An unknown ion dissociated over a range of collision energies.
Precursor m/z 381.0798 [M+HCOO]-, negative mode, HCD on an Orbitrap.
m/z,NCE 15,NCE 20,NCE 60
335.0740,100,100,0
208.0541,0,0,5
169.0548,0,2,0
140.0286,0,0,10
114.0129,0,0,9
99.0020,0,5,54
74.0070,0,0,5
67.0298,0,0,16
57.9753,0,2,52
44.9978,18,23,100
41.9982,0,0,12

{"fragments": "335.0740 C15H16ClN4OS-; 99.0020 C3H3N2S-; 67.0298 C3H3N2-; 41.9982 CNO-", "formula": "C15H17ClN4OS", "smiles": "Cc1nnc(N2CC(NC(=O)CCc3cccc(Cl)c3)C2)s1"}
